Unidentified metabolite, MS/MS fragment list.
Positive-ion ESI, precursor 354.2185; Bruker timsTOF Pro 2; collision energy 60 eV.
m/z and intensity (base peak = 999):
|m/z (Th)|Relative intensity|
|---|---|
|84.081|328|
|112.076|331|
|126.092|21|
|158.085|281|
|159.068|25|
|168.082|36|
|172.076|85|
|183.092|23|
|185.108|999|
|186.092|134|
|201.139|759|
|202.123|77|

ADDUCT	[M+H]+
NEUTRAL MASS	353.2103
FORMULA	C21H27N3O2
SMILES	c12ccccc1nc(C)c(C(C)C)c2NC(=O)C1CCCN(C(C)=O)C1
NAME	1-acetyl-N-[2-methyl-3-(propan-2-yl)quinolin-4-yl]piperidine-3-carboxamide
